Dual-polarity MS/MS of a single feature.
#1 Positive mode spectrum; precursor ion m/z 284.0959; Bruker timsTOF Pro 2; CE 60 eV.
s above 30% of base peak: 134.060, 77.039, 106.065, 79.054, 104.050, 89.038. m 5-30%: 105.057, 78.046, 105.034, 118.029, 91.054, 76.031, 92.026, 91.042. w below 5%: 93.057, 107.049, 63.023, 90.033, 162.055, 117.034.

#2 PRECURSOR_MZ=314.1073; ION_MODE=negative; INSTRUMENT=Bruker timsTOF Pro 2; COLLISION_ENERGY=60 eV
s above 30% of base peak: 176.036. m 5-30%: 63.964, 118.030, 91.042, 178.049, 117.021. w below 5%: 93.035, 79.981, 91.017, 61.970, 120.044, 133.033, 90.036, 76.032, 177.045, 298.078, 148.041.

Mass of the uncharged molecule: 315.1148 from 284.0959 as [M+H-CH3OH]+, 315.1146 from 314.1073 as [M-H]-.
Assigned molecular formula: C14H21NO5S. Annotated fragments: from the [M-H]- precursor, 178.049 C9H8NO3-; 176.036 C9H6NO3-; 79.981 H2NO2S-; 63.964 O2S-; 61.970 NOS-. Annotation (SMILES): CCCCS(=O)(=O)NCc1ccc(OC)c(C(=O)OC)c1.
